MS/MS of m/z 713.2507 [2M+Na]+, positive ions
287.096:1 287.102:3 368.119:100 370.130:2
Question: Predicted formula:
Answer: C15H18F3N3O3
Question: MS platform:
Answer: Bruker timsTOF Pro 2
Question: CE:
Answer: 60 eV
Question: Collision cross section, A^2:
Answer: 247.4
